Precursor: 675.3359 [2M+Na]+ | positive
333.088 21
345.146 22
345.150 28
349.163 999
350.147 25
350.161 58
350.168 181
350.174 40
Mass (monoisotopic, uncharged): 326.1743. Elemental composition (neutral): C18H22N4O2. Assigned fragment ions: 349.163 C18H22N4NaO2+. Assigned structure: N#Cc1ccccc1N1CCCN(C(=O)CNC(=O)C2CC2)CC1. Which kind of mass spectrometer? Bruker timsTOF Pro 2. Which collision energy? 40 eV. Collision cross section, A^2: 254.5.
